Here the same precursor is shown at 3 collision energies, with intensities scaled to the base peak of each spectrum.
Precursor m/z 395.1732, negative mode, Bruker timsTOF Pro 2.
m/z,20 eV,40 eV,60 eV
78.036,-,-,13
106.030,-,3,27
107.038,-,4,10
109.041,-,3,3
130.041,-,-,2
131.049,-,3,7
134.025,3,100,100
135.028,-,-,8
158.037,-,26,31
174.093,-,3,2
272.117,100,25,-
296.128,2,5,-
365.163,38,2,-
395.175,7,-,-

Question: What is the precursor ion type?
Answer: [M-H]-
Question: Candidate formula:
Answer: C21H24N4O4
Question: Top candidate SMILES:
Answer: O=C(Nc1ccc(OCc2noc(C3CC3)n2)cc1)C1CC(=O)N(CC2CC2)C1
